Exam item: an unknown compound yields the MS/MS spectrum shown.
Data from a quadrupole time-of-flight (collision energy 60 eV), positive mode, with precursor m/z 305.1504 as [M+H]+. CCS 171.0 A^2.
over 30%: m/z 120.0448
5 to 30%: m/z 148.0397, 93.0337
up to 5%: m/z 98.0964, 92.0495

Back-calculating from [M+H]+, 305.1504 - 1.0073 yields a neutral mass of 304.1431 Da.
The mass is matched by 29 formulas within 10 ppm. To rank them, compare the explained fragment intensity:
C9H20N8O2S +0.4 ppm, 100%
C16H20N2O4 +2.7 ppm, 100%
C14H17FN6O -5.5 ppm, 100%
Equal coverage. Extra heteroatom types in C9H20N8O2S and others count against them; C16H20N2O4 stands (+2.7 ppm, RDBE 8).
Main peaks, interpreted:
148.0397 C8H6NO2+, loss of C8H15NO2
120.0448 C7H6NO+, loss of C9H15NO3
98.0964 C6H12N+, loss of C10H9NO4
93.0337 C6H5O+, loss of C10H16N2O3
Bond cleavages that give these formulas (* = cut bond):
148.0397 *C1Oc2ccccc2NC1=O
120.0448 *C(=O)Nc1ccccc1*
98.0964 *C1CCN(*)CC1C
93.0337 *Oc1ccccc1*
Compound: 2-[2-(4-hydroxy-3-methylpiperidin-1-yl)-2-oxoethyl]-3,4-dihydro-2H-1,4-benzoxazin-3-one. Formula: C16H20N2O4. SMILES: C1CN(C(=O)CC2Oc3ccccc3NC2=O)CC(C)C1O.
